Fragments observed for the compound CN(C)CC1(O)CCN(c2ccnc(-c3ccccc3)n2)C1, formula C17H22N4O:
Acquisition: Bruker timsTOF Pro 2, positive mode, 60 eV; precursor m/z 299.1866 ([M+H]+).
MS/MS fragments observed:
above 30% of base peak: [184.088 155.061 156.068 198.103]
5-30%: [104.050 129.057 238.134 240.114 236.118 208.088 128.050 237.125 224.118]
Collision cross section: 173.7
